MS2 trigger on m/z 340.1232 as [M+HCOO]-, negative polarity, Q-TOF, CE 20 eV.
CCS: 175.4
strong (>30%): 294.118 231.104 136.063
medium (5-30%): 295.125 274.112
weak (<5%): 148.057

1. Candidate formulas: C12H22FNO4S (-1.2 ppm), C13H15F2N5O (+1.8 ppm), C10H22ClN5OS (+5.6 ppm), C13H18FN5S (-5.8 ppm), C8H18FN7O2S (+7.9 ppm); 20 CHNOPSFCl formulas within 10 ppm
2. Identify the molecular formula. C13H15F2N5O
3. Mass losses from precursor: CH2O2 (formic acid from the adduct) to 294.118
4. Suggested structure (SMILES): CC(NC(=O)NCc1ncnn1C)c1ccc(F)cc1F
